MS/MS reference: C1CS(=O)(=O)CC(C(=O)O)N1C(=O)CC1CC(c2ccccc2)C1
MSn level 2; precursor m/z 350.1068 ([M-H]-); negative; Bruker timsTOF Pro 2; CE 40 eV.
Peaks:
**+ (0-5%)** 171.082, 187.113
**++ (5-30%)** 108.045, 110.061, 157.066
**+++ (30-100%)** 214.124
Ion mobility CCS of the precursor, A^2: 185.0
